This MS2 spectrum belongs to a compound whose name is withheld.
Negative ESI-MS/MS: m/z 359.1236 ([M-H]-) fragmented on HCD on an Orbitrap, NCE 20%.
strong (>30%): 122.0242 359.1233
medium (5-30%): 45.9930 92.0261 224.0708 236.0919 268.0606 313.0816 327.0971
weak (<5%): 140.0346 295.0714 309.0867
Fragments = 236.0919 C12H14NO4-, 122.0242 C6H4NO2-, 45.9930 NO2-
Formula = C18H20N2O6
Smiles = CCOC(=O)C1=C(C)NC(C)=C(C(=O)OC)C1c1cccc([N+](=O)[O-])c1
Name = nitrendipine
